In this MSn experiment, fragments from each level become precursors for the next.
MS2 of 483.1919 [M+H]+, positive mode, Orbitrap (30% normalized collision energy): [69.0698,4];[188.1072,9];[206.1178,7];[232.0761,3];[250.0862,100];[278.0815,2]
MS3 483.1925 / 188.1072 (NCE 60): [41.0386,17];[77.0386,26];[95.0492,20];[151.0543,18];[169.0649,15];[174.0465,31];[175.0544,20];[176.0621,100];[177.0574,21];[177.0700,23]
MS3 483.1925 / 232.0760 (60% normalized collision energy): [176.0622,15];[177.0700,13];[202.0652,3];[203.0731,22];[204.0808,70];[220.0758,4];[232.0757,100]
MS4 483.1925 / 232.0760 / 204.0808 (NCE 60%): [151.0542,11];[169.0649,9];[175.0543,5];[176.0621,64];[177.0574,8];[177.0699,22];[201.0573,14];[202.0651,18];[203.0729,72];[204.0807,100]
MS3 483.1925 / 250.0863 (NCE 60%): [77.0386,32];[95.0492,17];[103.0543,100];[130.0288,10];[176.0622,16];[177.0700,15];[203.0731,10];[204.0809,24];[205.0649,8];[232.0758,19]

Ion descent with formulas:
C29H27N2O5+, minus C17H13NO4 gives C12H14NO+
C29H27N2O5+, minus C13H17NO4 gives C16H10NO+, minus CO gives C15H10N+
C29H27N2O5+, minus C13H15NO3 gives C16H12NO2+
{"formula": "C29H26N2O5", "name": "4,4-dimethyl-2-oxo-1-phenyl-3-pyrrolidinyl 2-(1,3-dioxo-1,3-dihydro-2H-isoindol-2-yl)-3-phenylpropanoate", "smiles": "CC1(C)CN(c2ccccc2)C(=O)C1OC(=O)C(Cc1ccccc1)N1C(=O)c2ccccc2C1=O"}
